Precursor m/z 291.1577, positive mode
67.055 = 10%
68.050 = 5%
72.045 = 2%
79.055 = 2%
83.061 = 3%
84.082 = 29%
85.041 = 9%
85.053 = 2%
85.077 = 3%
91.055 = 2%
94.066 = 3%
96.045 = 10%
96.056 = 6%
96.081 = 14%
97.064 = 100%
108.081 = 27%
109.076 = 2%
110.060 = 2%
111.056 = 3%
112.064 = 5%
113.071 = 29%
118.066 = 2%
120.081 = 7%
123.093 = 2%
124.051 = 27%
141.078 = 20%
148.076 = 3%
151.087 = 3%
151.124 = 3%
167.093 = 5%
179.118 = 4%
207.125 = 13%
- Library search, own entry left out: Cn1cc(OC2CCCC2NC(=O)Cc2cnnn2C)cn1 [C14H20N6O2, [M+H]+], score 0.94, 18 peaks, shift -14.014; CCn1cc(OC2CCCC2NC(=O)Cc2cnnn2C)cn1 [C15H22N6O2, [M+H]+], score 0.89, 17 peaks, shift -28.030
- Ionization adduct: [M+H]+
- Formula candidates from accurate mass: C15H24F2OS (-4.0 ppm), C13H18N6O2 (+4.5 ppm), C12H22N2O6 (+9.1 ppm); 22 CHNOPSFCl formulas within 10 ppm
- Based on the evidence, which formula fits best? C13H18N6O2
- Can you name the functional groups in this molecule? amide, pyrazole
- Can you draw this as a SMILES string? Cn1nncc1CC(=O)NC1CCCC1Oc1cn[nH]c1
- Instrument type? Bruker timsTOF Pro 2
- Which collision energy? 40 eV
